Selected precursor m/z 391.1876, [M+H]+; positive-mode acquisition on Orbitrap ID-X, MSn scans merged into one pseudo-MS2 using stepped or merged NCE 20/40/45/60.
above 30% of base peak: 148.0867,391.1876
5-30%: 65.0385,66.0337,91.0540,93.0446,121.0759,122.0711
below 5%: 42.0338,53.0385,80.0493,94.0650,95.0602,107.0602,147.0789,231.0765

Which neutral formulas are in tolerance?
C21H22N6O2 (-0.3 ppm), C13H24ClFN10O (-1.0 ppm), C18H28F6S (-3.2 ppm), C12H30N4O8S (+4.8 ppm); 57 CHNOPSFCl formulas within 5 ppm
Q: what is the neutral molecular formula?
C21H22N6O2
Interpreted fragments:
148.0867 C8H10N3+; 122.0711 C6H8N3+; 121.0759 C7H9N2+; 93.0446 C5H5N2+; 91.0540 C7H7+; 80.0493 C5H6N+; 66.0337 C4H4N+; 53.0385 C4H5+
Neutral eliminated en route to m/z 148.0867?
C13H13N3O2
Which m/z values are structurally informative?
91.0540 = benzyl/tropylium
Proposed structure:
Cc1ccc(N2CC(N(C)C(=O)c3ccc(=O)n(Cc4ccccc4)n3)C2)nn1
